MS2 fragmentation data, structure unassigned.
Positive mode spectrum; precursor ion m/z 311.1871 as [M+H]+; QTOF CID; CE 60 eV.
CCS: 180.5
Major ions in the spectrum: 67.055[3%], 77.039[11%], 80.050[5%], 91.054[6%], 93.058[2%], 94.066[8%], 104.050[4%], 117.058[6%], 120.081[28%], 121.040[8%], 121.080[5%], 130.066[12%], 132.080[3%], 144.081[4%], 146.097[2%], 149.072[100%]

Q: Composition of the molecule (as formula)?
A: C18H22N4O
Q: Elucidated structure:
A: n1[nH]c(C(=O)N2CCCC(c3ccncc3)C2)c2c1CCCC2
